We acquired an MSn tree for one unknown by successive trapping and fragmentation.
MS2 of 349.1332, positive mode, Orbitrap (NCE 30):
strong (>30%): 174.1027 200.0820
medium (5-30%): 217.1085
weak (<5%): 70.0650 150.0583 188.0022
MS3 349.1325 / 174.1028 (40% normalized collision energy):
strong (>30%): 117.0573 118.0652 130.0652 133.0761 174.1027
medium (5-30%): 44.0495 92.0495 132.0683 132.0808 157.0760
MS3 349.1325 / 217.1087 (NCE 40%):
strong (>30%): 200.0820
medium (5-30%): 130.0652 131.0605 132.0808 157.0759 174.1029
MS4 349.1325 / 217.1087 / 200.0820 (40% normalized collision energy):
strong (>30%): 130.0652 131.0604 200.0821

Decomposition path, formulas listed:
C16H21N4O3S+, minus C6H9NO3S gives C10H12N3+
C16H21N4O3S+, minus C5H8O2S gives C11H13N4O+, minus H3N gives C11H10N3O+
ADDUCT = [M+H]+
FORMULA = C16H20N4O3S
SMILES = N(C(=O)NC1(C)CCS(=O)(=O)C1)c1cc(C)n(-c2ccccc2)n1
